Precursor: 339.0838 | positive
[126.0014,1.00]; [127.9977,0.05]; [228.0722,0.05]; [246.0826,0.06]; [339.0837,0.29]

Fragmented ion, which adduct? [M+H]+. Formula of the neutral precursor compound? C15H18N2O3S2. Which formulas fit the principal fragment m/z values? 246.0826 C13H14N2OS+, 126.0014 C5H4NOS+. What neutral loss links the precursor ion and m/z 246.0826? C2H5O2S. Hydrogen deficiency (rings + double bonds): 8. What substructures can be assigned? amide, sulfone, benzene ring, thiazole. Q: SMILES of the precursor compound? CCN(C(=O)c1csc(C)n1)c1ccccc1S(=O)(=O)CC. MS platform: Bruker timsTOF Pro 2. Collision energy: 20 eV. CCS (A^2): 168.7.
